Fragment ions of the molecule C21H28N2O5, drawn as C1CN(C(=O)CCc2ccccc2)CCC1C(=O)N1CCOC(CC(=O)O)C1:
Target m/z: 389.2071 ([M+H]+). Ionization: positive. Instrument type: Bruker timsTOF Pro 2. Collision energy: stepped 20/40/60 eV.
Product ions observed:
```
389.208	1.000
112.076	0.885
105.071	0.288
84.081	0.235
257.149	0.228
146.082	0.103
91.055	0.074
94.066	0.045
128.072	0.041
77.039	0.029
103.055	0.027
86.060	0.026
79.055	0.024
371.198	0.021
```
